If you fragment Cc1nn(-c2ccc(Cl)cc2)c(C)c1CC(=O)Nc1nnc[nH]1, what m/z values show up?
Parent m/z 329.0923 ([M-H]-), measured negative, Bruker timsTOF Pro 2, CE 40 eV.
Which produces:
83.0369	999	C2H3N4-
109.0162	859	C3HN4O-
176.0277	635	C10H7ClN-
204.0228	38
245.0481	70	C13H10ClN2O-
Ion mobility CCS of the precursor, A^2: 183.7
